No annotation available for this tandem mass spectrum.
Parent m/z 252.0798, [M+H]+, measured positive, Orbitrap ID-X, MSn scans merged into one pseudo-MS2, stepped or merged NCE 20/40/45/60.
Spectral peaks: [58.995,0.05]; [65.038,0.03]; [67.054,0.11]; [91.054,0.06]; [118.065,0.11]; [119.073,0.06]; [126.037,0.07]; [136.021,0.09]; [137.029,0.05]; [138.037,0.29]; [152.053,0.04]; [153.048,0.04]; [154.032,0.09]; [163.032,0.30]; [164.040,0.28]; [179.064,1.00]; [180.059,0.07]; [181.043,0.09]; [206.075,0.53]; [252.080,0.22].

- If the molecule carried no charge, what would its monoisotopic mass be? 251.0728
- What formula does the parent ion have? C11H14N3O2S+
- Top-ranked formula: C11H13N3O2S
- Unsaturation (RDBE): 7
- Which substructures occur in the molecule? carboxylic acid, thiophene, pyrimidine
- Structure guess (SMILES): Cc1sc2ncnc(NC(C)C(=O)O)c2c1C
